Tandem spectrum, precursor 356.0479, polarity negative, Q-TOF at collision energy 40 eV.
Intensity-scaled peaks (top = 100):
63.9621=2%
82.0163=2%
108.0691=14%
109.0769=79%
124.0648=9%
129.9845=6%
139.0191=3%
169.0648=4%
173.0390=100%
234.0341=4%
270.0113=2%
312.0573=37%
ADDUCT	[M-H]-
FORMULA	C14H16ClN3O4S
SMILES	Cc1ccc(Cl)c(C(=O)O)c1NS(=O)(=O)c1cn(C(C)C)cn1
